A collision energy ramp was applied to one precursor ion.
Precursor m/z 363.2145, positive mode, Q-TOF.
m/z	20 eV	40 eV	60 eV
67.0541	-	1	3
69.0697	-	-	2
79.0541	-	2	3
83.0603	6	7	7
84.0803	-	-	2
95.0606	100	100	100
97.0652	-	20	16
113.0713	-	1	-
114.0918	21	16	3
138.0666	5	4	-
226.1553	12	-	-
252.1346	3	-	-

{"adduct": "[M+H]+", "formula": "C17H26N6O3", "smiles": "CC(C)c1noc(C(NC(=O)NCc2cnn(C)c2)C2CCOCC2)n1"}
